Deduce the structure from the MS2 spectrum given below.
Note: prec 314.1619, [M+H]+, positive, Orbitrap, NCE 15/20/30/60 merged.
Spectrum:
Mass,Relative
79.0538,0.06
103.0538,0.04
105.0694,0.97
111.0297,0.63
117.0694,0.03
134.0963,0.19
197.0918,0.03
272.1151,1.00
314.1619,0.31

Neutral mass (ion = [M+H]+): 314.1619 - 1.0073 = 313.1546 Da.
For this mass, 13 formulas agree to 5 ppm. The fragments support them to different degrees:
C13H20FN5O3 -1.3 ppm, 100%
C16H19N5O2 +2.4 ppm, 99%
C14H24N3O3P -2.9 ppm, 79%
C15H24ClN3O2 -3.5 ppm, 79%
C16H27NOS2 +3.9 ppm, 65%
Tied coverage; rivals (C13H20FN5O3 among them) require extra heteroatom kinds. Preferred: C16H19N5O2, +2.4 ppm, RDBE 10.
Fragment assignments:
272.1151 C13H14N5O2+, loss of propene (C3H6)
134.0963 C9H12N+, loss of C7H8N4O2
117.0694 C9H9+, loss of C7H11N5O2
111.0297 C3H3N4O+, loss of C13H17NO
105.0694 C8H9+, loss of C8H11N5O2
103.0538 C8H7+, loss of C8H13N5O2
79.0538 C6H7+, loss of C10H13N5O2
Best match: 1-(2-phenylethyl)-3-[1-(propan-2-yl)-1H-1,2,4-triazol-5-yl]imidazolidine-2,4-dione (C16H19N5O2), SMILES C(C)(C)n1ncnc1N1C(=O)CN(CCc2ccccc2)C1=O
